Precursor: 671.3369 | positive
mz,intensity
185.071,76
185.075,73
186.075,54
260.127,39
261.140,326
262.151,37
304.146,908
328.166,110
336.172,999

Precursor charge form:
[2M+H]+
What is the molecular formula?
C20H21N3O2
What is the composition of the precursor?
C40H43N6O4+
Structure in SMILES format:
COCc1cccc(CNC(=O)c2ccc(-n3nccc3C)cc2)c1
Which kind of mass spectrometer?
Bruker timsTOF Pro 2
Energy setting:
stepped 20/40/60 eV
CCS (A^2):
247.5
